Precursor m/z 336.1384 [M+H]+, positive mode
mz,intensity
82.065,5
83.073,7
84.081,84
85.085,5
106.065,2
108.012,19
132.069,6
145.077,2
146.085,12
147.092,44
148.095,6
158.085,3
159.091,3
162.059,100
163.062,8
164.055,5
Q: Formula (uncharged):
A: C16H21N3O3S
Q: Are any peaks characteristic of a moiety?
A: 84.081 = tetrahydropyridinium (piperidine type)
Q: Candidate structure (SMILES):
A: Cn1ccc2ccc(NC(=O)C3CCCN(S(C)(=O)=O)C3)cc21
Q: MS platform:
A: Bruker timsTOF Pro 2
Q: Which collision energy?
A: 40 eV
Q: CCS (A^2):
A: 176.1
